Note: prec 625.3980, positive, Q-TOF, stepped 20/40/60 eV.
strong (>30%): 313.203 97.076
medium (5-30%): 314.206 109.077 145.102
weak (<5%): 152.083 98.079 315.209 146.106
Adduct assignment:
[2M+H]+
Elemental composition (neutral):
C18H24N4O
Structure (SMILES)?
Cc1ccc2c(c1)C(NC(=O)NCc1cnn(C)c1C)C(C)C2
